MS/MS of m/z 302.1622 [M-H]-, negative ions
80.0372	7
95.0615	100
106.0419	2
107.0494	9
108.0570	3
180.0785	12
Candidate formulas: C15H21N5O2 (-0.2 ppm), C10H24F3N5S (-3.2 ppm), C12H22FN5O3 (-3.9 ppm), C14H26ClN3O2 (-6.2 ppm); 14 CHNOPSFCl formulas within 10 ppm
Candidate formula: C15H21N5O2
Which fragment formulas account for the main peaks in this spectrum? 180.0785 C8H10N3O2-, 95.0615 C5H7N2-, 80.0372 C4H4N2-
Predicted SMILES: CCOC(=O)c1cnc(NCCn2ccnc2CC)nc1C
MS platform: Bruker timsTOF Pro 2
Collision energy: 40 eV
CCS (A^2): 179.7
